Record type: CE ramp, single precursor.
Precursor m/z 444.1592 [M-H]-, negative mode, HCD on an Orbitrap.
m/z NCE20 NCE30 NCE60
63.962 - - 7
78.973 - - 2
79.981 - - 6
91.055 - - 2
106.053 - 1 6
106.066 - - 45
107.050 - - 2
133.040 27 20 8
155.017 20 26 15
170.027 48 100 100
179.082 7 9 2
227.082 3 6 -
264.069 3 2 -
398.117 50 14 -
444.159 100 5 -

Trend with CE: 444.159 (C22H26N3O5S-) dominant early, 170.027 (C7H8NO2S-) dominant late.
1. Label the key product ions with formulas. 398.117 C20H20N3O4S-; 170.027 C7H8NO2S-; 155.017 C7H7O2S-; 133.040 C7H5N2O-; 106.066 C7H8N-
2. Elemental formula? C22H27N3O5S
3. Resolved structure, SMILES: CCOC(=O)Nc1ccc(NC(=O)C2CCN(S(=O)(=O)c3ccc(C)cc3)CC2)cc1
